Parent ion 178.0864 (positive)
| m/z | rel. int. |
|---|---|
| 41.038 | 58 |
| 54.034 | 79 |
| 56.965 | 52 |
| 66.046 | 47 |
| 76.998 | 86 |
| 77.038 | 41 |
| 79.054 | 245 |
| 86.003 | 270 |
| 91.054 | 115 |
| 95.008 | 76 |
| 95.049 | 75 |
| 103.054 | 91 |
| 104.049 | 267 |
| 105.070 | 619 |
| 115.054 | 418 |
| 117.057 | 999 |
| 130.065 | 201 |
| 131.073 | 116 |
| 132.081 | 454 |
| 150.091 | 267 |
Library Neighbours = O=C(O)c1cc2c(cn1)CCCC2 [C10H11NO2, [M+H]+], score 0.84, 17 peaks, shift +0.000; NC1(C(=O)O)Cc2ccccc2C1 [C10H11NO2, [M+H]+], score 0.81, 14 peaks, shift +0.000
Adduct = [M+H]+
Candidate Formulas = C10H11NO2 (+0.8 ppm)
Formula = C10H11NO2
Neutral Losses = CO (carbon monoxide) to 150.091, CH2O2 (formic acid (or H2O + CO)) to 132.081
Rdbe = 6
Smiles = O=C(O)c1ccc2c(n1)CCCC2
Instrument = Orbitrap ID-X
Collision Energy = NCE 60
